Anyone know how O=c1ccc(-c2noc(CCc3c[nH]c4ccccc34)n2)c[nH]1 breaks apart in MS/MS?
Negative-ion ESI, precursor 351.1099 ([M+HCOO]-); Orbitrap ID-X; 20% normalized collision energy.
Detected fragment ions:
119.024:100 134.035:56[C6H4N3O-] 142.065:58[C10H8N-] 162.030:73[C7H4N3O2-] 305.103:58[C17H13N4O2-]
